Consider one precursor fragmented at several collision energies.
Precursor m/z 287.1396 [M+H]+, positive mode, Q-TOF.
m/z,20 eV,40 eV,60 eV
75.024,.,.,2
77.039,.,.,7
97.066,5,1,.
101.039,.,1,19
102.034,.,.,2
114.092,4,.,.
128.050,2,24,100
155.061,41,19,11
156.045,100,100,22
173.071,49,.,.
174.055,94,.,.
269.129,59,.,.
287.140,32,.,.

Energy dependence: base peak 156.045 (C10H6NO+) at low CE -> 128.050 (C9H6N+) at high CE.
Fragments	269.129 C16H17N2O2+, 173.071 C10H9N2O+, 156.045 C10H6NO+, 155.061 C10H7N2+, 128.050 C9H6N+
Formula	C16H18N2O3
Smiles	O=C(NC1(CO)CCOCC1)c1cccc2cccnc12
Name	N-[4-(hydroxymethyl)oxan-4-yl]quinoline-8-carboxamide
